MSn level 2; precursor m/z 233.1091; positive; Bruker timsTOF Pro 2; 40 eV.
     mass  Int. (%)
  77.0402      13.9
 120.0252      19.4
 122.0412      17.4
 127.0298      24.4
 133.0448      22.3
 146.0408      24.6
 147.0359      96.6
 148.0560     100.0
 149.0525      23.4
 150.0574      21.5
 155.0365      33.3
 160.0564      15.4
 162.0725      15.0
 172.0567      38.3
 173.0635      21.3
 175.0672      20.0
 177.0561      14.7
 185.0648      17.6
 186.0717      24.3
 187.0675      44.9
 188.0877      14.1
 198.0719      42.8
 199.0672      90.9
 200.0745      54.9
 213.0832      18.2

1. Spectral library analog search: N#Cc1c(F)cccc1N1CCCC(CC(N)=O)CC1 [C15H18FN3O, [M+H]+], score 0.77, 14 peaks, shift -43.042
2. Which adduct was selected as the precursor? [M+H-H2O]+
3. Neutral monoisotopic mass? 250.1118
4. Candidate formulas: C14H19O2P (+0.5 ppm), C10H16F2N2O3 (-2.0 ppm), C13H15FN2O2 (+2.5 ppm), C11H20FO3P (-4.1 ppm), C8H18N4O3S (+9.7 ppm); 13 CHNOPSFCl formulas within 10 ppm
5. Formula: C13H15FN2O2
6. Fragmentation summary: 200.0745 C12H9FN2+, 199.0672 C12H8FN2+, 198.0719 C13H9FN+, 187.0675 C11H8FN2+, 172.0567 C11H7FN+, 155.0365 C10H5NO+, 148.0560 C9H7FN+, 147.0359 C8H4FN2+
7. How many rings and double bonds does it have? 7
8. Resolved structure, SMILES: N#Cc1c(F)cccc1NCC1(O)CCOCC1
